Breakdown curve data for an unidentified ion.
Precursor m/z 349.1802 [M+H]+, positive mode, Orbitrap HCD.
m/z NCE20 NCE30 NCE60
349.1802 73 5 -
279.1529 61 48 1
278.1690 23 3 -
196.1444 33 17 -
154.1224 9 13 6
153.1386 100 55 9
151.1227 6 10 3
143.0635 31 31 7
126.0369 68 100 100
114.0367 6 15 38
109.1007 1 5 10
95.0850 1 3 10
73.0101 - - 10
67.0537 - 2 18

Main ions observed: 279.1529 C15H23N2OS+; 154.1224 C9H16NO+; 143.0635 C6H11N2S+; 126.0369 C6H8NS+; 114.0367 C5H8NS+; 67.0537 C5H7+
What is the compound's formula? C16H24N6OS
Translate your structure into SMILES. Cc1csc(CCNC(=O)CC2(Cn3cnnn3)CCCCC2)n1
